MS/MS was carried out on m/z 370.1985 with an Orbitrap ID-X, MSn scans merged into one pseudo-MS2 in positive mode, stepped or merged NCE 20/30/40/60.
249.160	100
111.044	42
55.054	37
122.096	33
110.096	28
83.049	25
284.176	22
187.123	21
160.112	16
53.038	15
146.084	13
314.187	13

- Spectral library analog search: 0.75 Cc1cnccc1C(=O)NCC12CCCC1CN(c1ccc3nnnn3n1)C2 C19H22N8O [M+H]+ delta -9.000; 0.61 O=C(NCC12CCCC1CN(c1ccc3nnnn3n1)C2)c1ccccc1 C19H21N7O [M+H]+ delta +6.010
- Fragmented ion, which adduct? [M+H]+
- Top-ranked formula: C18H23N7O2
- Elemental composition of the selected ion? C18H24N7O2+
- What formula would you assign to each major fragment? 249.160 C14H21N2O2+, 187.123 C12H15N2+, 160.112 C11H14N+, 122.096 C8H12N+, 111.044 C6H7O2+, 110.096 C7H12N+, 83.049 C5H7O+, 55.054 C4H7+
- Predicted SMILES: O=C(NCC12CCCC1CN(c1ccc3nnnn3n1)C2)C1=CCOCC1
